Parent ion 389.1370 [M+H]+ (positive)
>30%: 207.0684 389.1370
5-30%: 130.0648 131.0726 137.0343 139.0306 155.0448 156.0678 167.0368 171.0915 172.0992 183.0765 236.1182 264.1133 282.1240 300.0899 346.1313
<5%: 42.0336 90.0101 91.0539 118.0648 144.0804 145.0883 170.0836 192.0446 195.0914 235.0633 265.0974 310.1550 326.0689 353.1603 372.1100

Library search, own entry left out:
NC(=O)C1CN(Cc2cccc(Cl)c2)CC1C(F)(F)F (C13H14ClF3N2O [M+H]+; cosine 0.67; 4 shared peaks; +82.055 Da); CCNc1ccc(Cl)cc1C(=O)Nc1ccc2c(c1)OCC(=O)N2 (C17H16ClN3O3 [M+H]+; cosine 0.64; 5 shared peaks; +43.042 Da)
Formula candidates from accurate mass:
C19H21ClN4O3 (-1.3 ppm), C13H24F3N4O2PS (-3.2 ppm), C24H20O5 (-3.5 ppm), C16H21FN2O8 (+3.9 ppm); 71 CHNOPSFCl formulas within 5 ppm
What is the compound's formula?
C19H21ClN4O3
Which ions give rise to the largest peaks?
207.0684 C11H12ClN2+, 183.0765 C8H11N2O3+, 172.0992 C11H12N2+, 171.0915 C11H11N2+, 155.0448 C6H7N2O3+
Annotation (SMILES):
CCOC(=O)C1=C(C)NC(=O)NC1c1c(C)nn(-c2ccc(C)cc2)c1Cl
Instrument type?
Orbitrap ID-X
CE:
merged NCE 20/30/60
